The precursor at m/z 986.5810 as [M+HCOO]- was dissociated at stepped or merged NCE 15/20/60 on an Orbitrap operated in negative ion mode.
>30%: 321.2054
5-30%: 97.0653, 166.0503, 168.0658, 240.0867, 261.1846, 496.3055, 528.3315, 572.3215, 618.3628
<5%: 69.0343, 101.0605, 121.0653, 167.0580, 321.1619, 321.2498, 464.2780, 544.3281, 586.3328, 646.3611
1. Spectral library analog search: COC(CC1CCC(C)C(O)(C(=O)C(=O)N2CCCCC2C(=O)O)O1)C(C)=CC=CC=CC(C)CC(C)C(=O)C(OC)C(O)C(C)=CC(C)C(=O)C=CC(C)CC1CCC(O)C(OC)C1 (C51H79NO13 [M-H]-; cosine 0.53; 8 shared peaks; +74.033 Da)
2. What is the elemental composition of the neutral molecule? C53H83NO13
3. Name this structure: Seco Rapamycin ethyl ester
4. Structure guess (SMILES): CCOC(=O)C1CCCCN1C(=O)C(=O)C1(O)OC(CC(OC)C(C)=CC=CC=CC(C)CC(C)C(=O)C(OC)C(O)C(C)=CC(C)C(=O)C=CC(C)CC2CCC(O)C(OC)C2)CCC1C
